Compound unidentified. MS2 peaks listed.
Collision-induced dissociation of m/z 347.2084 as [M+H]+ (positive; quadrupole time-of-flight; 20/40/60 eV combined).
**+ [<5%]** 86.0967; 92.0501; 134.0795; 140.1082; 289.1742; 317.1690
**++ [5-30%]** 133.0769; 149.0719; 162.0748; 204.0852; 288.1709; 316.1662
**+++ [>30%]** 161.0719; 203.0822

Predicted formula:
C18H26N4O3
What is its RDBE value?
8
Which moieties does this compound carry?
amide; benzene ring; imidazole
Putative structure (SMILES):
C(=O)(CCn1c(=O)n(C)c2ccccc21)NC(CC(C)C)C(=O)NC
